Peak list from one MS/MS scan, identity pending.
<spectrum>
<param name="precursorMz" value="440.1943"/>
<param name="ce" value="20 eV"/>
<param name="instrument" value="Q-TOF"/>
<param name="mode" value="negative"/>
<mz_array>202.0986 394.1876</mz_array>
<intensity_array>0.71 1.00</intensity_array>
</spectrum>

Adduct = [M+HCOO]-
Formula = C21H25N5O3
Smiles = c1ccc2nc(N3CCN(C(=O)NCc4ccc(OC(C)C)nc4)CC3)oc2c1
